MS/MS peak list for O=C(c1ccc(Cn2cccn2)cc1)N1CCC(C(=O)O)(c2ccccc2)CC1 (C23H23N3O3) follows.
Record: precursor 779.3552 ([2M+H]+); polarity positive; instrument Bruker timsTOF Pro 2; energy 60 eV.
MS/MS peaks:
{"data": [[322.1441, 100, "C20H20NO3+"], [304.1339, 6, "C20H18NO2+"], [294.1497, 32, "C19H20NO2+"], [276.1377, 7, "C19H18NO+"], [204.1008, 12, "C12H14NO2+"], [185.0726, 24, "C11H9N2O+"], [91.0551, 10, "C7H7+"]]}
